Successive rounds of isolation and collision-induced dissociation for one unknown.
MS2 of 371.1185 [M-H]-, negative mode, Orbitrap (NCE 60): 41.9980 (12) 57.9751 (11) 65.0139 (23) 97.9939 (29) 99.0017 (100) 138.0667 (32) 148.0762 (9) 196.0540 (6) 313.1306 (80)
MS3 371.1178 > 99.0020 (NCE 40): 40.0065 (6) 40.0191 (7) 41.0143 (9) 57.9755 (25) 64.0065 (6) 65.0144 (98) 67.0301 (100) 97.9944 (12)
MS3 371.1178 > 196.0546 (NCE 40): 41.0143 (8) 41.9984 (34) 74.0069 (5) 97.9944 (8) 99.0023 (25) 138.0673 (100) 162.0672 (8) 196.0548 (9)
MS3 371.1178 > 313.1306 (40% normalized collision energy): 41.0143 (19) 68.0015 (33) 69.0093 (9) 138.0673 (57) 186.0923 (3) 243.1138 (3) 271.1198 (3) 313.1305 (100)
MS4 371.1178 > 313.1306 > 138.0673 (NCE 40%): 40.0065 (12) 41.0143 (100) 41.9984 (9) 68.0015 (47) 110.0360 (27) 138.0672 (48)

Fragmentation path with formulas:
C18H19N4O3S- -(C15H16N2O3)-> C3H3N2S-
C18H19N4O3S- -(C10H9NO2)-> C8H10N3OS-
C18H19N4O3S- -(C2H2S)-> C16H17N4O3-
Q: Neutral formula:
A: C18H20N4O3S
Q: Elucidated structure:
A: CC(=O)NCc1ccc(C(=O)N2CCCC2C(=O)Nc2nccs2)cc1
